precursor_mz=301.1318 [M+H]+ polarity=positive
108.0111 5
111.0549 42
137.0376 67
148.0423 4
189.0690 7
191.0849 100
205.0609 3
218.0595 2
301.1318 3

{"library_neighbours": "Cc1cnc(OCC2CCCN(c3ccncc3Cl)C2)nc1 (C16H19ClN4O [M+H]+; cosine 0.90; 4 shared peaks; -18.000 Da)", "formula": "C12H20N4O3S", "fragments": "191.0849 C7H15N2O2S+; 189.0690 C7H13N2O2S+; 148.0423 C5H10NO2S+; 137.0376 C3H9N2O2S+; 111.0549 C5H7N2O+; 108.0111 C2H6NO2S+", "smiles": "Cc1cnc(OC2CCN(S(=O)(=O)N(C)C)CC2)nc1", "instrument": "Orbitrap ID-X", "collision_energy": "NCE 20"}
